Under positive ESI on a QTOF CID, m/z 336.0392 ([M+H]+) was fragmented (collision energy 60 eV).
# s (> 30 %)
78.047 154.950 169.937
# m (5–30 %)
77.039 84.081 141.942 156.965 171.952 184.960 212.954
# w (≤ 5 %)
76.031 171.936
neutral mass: 335.0332
precursor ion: C13H17BrF2NO2+
fragments: 212.954 C8H6BrO2+, 154.950 C6H4Br+, 78.047 C6H6+
diagnostic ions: 77.039 = phenyl
formula: C13H16BrF2NO2
rdbe: 5
groups: amide; methoxy; benzene ring; aryl bromide
smiles: COc1ccc(Br)c(C(=O)NCCCC(C)(F)F)c1
